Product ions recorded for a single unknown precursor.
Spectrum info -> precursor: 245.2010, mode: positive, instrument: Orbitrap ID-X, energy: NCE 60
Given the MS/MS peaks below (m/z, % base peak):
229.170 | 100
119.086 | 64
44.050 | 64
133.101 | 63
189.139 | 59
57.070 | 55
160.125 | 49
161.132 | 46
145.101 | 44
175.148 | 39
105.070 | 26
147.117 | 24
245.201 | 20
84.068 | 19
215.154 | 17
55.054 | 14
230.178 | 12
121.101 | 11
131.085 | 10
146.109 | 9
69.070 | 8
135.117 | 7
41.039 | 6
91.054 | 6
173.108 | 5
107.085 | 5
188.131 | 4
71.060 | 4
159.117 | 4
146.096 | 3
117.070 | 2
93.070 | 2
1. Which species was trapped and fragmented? [M+H]+
2. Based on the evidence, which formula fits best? C16H24N2
3. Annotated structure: Cc1cc(C(C)(C)C)cc(C)c1CC1=NCCN1
4. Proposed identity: xylometazoline
